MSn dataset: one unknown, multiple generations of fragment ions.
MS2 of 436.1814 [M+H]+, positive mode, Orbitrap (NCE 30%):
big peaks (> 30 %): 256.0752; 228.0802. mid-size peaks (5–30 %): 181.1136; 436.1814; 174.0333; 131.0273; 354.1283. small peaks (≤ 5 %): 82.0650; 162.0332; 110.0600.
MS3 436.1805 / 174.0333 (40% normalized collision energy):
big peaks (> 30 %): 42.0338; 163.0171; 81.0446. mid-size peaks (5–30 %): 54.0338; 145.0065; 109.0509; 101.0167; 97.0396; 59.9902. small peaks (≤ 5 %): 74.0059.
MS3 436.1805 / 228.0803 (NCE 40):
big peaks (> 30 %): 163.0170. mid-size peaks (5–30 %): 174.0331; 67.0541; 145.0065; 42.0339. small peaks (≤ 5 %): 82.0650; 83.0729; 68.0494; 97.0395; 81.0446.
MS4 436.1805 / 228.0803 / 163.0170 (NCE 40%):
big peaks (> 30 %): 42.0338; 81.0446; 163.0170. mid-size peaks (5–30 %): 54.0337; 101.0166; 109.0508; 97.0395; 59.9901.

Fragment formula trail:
C20H27FN5O3S+, minus C15H19FN2O gives C5H8N3O2S+
C20H27FN5O3S+, minus C11H13FN2O gives C9H14N3O2S+
Question: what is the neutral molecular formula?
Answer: C20H26FN5O3S
Question: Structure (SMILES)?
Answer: Cn1cnc(S(=O)(=O)N2CCC(C(=O)N3CCN(c4ccc(F)cc4)CC3)CC2)c1
Question: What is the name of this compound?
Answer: 1-(4-FLUOROPHENYL)-4-{1-[(1-METHYL-1H-IMIDAZOL-4-YL)SULFONYL]PIPERIDINE-4-CARBONYL}PIPERAZINE
